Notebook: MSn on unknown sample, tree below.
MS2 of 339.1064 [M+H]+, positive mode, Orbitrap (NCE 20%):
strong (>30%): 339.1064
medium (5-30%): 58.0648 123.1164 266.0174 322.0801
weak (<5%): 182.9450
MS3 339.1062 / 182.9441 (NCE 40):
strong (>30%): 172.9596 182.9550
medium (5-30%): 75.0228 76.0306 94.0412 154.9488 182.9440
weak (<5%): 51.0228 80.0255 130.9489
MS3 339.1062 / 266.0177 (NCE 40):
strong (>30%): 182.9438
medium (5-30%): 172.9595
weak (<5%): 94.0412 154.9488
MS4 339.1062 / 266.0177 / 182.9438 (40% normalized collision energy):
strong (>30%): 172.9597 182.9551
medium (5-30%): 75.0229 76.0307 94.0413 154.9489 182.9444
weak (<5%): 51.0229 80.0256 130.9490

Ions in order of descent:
C16H24BrN2O+, minus C9H20N2 gives C7H4BrO+
C16H24BrN2O+, minus C4H11N gives C12H13BrNO+, minus C5H9N gives C7H4BrO+
From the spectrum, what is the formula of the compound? C16H23BrN2O. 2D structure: CC1(C)CC(NC(=O)c2cccc(Br)c2)CC(C)(C)N1.
